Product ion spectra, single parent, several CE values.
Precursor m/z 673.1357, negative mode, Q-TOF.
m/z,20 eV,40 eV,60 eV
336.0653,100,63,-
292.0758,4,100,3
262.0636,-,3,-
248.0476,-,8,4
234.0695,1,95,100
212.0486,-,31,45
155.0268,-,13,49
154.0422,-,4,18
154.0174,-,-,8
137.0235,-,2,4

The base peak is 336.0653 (C16H15ClNO5-) when the collision energy is low and 234.0695 (C13H13ClNO-) when it is high.
- PRECURSOR_TYPE: [2M-H]-
- Annotate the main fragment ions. 336.0653 C16H15ClNO5-; 234.0695 C13H13ClNO-; 212.0486 C10H11ClNO2-; 155.0268 C8H8ClO-; 154.0422 C8H9ClN-
- From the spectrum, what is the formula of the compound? C16H16ClNO5
- Give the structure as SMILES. Cc1cc(OCC(=O)NCc2ccc(C(=O)O)o2)cc(C)c1Cl
